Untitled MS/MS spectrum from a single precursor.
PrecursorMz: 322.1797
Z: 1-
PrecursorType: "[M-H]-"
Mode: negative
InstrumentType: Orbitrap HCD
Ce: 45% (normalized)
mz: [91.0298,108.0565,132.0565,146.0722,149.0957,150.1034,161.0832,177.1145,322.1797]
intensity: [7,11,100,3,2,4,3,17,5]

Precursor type [M-H]-; M(neutral) = 322.1797 + 1.0073 = 323.1870 Da.
Candidates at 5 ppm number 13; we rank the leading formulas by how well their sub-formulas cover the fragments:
C14H22FN7O 0.0 ppm, 100%
C16H26ClN5 -2.2 ppm, 100%
C17H21N7 +3.5 ppm, 100%
C11H23F2N7O2 -3.6 ppm, 12%
C9H22F5N7 +4.0 ppm, 2%
Coverage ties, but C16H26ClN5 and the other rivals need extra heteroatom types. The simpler C17H21N7 is right (+3.5 ppm; RDBE 11).
Fragment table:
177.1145 C9H13N4-, loss of C8H7N3
150.1034 C8H12N3-, loss of C9H8N4
132.0565 C7H6N3-, loss of C10H14N4
108.0565 C5H6N3-, loss of C12H14N4
91.0298 C5H3N2-, loss of C12H17N5
Fragmentation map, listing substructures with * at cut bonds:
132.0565 *N(*)c1ccc(C#N)c(C)n1
108.0565 *CC(*)c1n[nH]c(C)n1
Name: 2-methyl-6-[6-methyl-8-(5-methyl-4H-1,2,4-triazol-3-yl)-2,6-diazaspiro[3.4]octan-2-yl]pyridine-3-carbonitrile; Formula: C17H21N7; SMILES: Cc1nc(C2CN(C)CC23CN(c2ccc(C#N)c(C)n2)C3)n[nH]1
